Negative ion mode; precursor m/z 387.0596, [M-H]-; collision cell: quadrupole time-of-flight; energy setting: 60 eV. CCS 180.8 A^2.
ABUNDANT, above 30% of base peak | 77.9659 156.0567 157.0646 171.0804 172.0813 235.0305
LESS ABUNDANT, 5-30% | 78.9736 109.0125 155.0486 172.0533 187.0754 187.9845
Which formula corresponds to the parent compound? C17H16N4O3S2
Main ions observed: 187.9845 C6H6NO2S2-, 156.0567 C9H6N3-, 109.0125 C6H5S-, 78.9736 HNO2S-, 77.9659 NO2S-
In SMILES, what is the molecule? Cn1ccc(NC(=O)c2ccccc2Sc2ccc(S(N)(=O)=O)cc2)n1
